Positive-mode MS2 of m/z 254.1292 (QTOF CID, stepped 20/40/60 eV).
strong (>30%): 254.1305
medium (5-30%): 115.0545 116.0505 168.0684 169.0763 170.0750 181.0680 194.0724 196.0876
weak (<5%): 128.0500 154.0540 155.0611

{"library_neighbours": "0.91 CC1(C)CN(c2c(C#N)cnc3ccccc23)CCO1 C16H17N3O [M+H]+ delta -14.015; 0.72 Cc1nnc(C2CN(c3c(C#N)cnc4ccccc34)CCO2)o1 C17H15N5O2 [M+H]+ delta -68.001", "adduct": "[M+H]+", "formula": "C15H15N3O", "precursor_ion": "C15H16N3O+", "fragments": "196.0876 C12H10N3+, 194.0724 C12H8N3+, 169.0763 C11H9N2+, 168.0684 C11H8N2+, 155.0611 C10H7N2+", "smiles": "CC1CN(c2c(C#N)cnc3ccccc23)CCO1", "name": "4-(2-methylmorpholin-4-yl)quinoline-3-carbonitrile"}
